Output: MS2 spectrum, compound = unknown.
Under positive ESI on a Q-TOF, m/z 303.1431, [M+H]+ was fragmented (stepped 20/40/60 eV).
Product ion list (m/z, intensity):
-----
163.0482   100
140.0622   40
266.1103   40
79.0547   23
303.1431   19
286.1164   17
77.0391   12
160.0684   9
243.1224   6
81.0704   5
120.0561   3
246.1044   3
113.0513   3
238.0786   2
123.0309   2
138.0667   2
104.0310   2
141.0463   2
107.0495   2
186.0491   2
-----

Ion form [M+H]+; neutral M computed as 303.1431 - 1.0073 = 302.1358.
Elemental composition C13H17F3N4O (+1.3 ppm, RDBE 6), picked from 33 formulas within 10 ppm.
MS2 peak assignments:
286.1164 C13H15F3N3O+, loss of ammonia (H3N)
266.1103 C13H14F2N3O+, loss of FH4N
163.0482 C6H6F3N2+, loss of C7H12N2O
140.0622 C6H7FN3+, loss of C7H11F2NO
79.0547 C6H7+, loss of C7H11F3N4O
Annotation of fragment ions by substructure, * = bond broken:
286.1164 *C1CC(C(=O)NCc2c(C(F)(F)F)cnn2C)C2CC12
163.0482 *Cc1c(C(F)(F)F)cnn1C
79.0547 *C1CC(*)C2CC12
Structure: Cn1ncc(C(F)(F)F)c1CNC(=O)C1CC(N)C2CC12 (C13H17F3N4O).
